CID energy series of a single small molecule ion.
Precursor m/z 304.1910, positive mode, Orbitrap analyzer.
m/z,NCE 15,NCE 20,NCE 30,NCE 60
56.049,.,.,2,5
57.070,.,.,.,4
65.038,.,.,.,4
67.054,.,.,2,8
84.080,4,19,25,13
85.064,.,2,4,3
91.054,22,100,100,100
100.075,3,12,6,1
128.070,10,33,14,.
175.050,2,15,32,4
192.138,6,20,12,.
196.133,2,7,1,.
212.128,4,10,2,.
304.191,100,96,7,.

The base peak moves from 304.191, C18H26NO3+, at the lowest energy to 91.054, C7H7+, at the highest.
Q: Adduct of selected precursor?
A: [M+H]+
Q: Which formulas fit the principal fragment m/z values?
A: 212.128 C11H18NO3+; 192.138 C12H18NO+; 128.070 C6H10NO2+; 100.075 C5H10NO+; 91.054 C7H7+; 84.080 C5H10N+
Q: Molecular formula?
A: C18H25NO3
Q: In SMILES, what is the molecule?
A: C1CC(OCc2ccccc2)CCN1C(=O)C1CCCOC1
